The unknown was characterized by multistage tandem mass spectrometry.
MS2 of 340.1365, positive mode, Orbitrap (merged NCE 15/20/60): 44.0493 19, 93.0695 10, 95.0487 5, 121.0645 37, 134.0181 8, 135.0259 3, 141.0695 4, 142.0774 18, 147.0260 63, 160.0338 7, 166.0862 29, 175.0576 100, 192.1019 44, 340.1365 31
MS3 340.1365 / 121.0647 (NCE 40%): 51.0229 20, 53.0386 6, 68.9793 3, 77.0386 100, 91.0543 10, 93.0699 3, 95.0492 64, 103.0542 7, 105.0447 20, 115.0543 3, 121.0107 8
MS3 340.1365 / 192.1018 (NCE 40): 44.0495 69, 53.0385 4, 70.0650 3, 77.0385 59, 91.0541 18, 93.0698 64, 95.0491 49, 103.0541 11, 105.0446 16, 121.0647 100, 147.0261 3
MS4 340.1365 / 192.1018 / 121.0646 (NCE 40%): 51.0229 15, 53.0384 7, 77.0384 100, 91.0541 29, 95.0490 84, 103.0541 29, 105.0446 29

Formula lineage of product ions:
C20H22NO2S+, minus C12H13NOS gives C8H9O+
C20H22NO2S+, minus C9H8S gives C11H14NO2+, minus C3H5NO gives C8H9O+
1. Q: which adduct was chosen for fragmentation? [M+H]+
2. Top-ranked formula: C20H21NO2S
3. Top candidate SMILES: CC(Cc1csc2ccccc12)NC(=O)C(C)Oc1ccccc1
